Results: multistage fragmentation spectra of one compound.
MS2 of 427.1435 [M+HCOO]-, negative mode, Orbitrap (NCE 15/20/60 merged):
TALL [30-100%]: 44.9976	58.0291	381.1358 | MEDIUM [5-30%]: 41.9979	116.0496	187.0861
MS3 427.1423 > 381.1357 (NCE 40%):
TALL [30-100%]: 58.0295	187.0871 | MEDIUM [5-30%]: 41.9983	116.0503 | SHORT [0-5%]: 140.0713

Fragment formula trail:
C23H24ClN2O4- -(CH2O2)-> C22H22ClN2O2-
Molecular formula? C22H23ClN2O2. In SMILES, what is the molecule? O=C(CCc1c[nH]c2ccccc12)N1CCC(O)(c2ccc(Cl)cc2)CC1.
